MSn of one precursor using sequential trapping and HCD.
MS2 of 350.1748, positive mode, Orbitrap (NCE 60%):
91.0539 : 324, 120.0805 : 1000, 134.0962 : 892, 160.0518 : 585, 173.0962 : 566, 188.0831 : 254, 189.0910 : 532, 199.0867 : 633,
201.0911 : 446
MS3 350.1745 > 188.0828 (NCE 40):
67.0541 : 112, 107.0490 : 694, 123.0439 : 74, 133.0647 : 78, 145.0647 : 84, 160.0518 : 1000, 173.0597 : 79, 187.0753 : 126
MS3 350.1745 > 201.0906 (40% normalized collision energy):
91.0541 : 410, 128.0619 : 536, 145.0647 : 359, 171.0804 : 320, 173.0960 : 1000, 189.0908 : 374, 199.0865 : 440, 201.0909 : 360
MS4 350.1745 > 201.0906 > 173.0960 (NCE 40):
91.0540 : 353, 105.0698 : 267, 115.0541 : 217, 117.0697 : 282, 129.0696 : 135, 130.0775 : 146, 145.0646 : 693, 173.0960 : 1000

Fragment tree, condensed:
C22H24NO3+ -(C10H12NO)-> C12H12O2+
C22H24NO3+ -(C9H11NO)-> C13H13O2+ -(CO)-> C12H13O+
Adduct: [M+H]+
Formula: C22H23NO3
Name: N-(2,5-dimethylphenyl)-2-(6,7,8,9-tetrahydrodibenzo[b,d]furan-2-yloxy)acetamide
Smiles: Cc1ccc(C)c(NC(=O)COc2ccc3oc4c(c3c2)CCCC4)c1
